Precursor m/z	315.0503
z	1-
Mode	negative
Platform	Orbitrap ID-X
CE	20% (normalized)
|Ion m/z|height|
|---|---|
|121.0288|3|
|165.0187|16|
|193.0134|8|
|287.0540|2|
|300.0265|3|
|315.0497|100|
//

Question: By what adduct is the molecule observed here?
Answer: [M-H]-
Question: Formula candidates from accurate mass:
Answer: C11H13ClN4O5 (+0.4 ppm), C9H15ClF2N4O2S (+1.1 ppm), C17H13FO3S (+2.0 ppm), C16H12O7 (-2.3 ppm), C8H14ClFN4O6 (-3.2 ppm); 41 CHNOPSFCl formulas within 5 ppm
Question: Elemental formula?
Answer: C16H12O7
Question: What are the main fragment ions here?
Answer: 193.0134 C9H5O5-; 165.0187 C8H5O4-
Question: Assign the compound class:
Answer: Flavonoids / Flavones
Question: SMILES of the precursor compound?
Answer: COc1cc(O)c2c(=O)c(O)c(-c3ccc(O)c(O)c3)oc2c1
Question: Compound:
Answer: Rhamnetin
Question: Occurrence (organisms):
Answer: Vellozia streptophylla, Chromolaena odorata, Vitis vinifera, Rhamnus cathartica, among others
